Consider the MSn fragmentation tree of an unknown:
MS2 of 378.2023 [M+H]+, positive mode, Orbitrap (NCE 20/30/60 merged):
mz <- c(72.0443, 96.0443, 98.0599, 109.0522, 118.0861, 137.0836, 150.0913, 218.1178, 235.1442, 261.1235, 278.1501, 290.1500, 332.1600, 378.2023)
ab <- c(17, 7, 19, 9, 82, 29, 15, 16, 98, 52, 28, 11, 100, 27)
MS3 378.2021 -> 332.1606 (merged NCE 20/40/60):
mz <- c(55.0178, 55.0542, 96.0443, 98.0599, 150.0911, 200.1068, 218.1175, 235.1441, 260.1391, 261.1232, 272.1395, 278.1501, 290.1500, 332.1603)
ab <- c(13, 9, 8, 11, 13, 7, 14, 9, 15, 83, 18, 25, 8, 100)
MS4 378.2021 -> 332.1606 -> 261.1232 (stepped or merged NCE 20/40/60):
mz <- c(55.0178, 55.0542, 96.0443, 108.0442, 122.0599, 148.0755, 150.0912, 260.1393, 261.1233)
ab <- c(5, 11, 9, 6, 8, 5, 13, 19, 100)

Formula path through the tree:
C19H28N3O5+ -(C2H6O)-> C17H22N3O4+ -(C3H5NO)-> C14H17N2O3+
Which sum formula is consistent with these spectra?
C19H27N3O5
Inferred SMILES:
CCOC(=O)CCNC(=O)NCC1CC(=O)N(c2ccc(OCC)cc2)C1
